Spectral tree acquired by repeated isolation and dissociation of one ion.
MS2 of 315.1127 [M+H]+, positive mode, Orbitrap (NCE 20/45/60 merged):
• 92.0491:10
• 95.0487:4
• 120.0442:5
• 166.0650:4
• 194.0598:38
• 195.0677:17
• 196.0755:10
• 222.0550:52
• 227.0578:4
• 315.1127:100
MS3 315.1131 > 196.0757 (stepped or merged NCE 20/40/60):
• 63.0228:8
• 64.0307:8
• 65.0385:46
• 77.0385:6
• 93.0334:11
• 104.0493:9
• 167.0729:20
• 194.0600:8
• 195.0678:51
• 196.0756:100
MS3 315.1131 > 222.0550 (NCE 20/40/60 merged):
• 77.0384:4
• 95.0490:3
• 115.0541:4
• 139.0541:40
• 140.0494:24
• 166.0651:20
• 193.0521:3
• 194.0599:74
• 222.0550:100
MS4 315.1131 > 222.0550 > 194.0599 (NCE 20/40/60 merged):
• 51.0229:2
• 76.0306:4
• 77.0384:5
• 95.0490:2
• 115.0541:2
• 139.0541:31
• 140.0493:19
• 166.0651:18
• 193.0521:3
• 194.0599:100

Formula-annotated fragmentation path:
C20H15N2O2+ -(C7H5NO)-> C13H10NO+
C20H15N2O2+ -(C6H7N)-> C14H8NO2+ -(CO)-> C13H8NO+
FORMULA: C20H14N2O2
SMILES: O=C(Nc1ccccc1)c1ccc(-c2nc3ccccc3o2)cc1
NAME: 4-(1,3-benzoxazol-2-yl)-N-phenylbenzamide
